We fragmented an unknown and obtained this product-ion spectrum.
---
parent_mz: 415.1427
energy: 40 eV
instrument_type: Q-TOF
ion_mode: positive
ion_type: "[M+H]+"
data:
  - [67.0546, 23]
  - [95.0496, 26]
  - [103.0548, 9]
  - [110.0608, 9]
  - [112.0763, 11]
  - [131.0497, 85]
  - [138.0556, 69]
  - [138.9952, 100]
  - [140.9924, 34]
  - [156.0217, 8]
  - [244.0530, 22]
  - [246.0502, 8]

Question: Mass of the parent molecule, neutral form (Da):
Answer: 414.1346
Question: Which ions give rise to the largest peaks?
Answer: 244.0530 C14H11ClNO+, 138.9952 C7H4ClO+, 138.0556 C7H8NO2+, 131.0497 C9H7O+, 112.0763 C6H10NO+, 103.0548 C8H7+, 95.0496 C6H7O+, 67.0546 C5H7+
Question: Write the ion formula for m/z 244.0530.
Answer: C14H11ClNO+
Question: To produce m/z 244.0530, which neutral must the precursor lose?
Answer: C8H13NO3
Question: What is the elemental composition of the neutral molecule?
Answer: C22H23ClN2O4
Question: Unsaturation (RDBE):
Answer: 12
Question: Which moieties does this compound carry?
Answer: carboxylic acid; amide; benzene ring; aryl chloride
Question: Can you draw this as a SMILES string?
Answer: O=C(CC(NC(=O)c1ccccc1Cl)c1ccccc1)NC1CCC(C(=O)O)C1
Question: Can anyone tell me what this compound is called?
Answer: rac-(1R,3S)-3-{3-[(2-chlorophenyl)formamido]-3-phenylpropanamido}cyclopentane-1-carboxylic acid
